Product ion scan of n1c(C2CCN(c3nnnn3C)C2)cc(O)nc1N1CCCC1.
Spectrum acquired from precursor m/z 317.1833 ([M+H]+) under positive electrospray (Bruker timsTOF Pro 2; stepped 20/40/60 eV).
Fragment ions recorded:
intense (30-100%):
192.1136	206.1246	233.1399	245.1396	289.1777	317.1838
moderate (5-30%):
97.0763	231.1245
CCS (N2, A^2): 171.6
